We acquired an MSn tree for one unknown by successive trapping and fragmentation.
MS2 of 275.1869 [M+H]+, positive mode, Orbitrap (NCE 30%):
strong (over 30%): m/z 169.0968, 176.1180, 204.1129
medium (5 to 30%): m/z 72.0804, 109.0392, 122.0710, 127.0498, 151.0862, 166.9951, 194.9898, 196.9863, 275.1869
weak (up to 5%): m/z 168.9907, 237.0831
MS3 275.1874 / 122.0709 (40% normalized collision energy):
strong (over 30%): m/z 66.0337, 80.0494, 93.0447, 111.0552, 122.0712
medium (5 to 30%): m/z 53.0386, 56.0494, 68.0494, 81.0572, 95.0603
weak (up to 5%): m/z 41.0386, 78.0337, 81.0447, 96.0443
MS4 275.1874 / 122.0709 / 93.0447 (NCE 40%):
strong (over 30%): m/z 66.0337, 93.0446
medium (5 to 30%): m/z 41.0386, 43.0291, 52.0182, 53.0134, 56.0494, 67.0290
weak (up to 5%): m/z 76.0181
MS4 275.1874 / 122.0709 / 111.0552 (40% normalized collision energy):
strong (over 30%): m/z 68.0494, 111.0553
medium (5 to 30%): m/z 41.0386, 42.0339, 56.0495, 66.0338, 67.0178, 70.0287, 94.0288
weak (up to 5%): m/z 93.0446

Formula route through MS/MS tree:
C15H23N4O+, minus C9H15NO gives C6H8N3+, minus CH3N gives C5H5N2+
Q: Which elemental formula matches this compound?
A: C15H22N4O
Q: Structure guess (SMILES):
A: C(=O)(C1CCN(c2nccc(C)n2)CC1)N1CCCC1
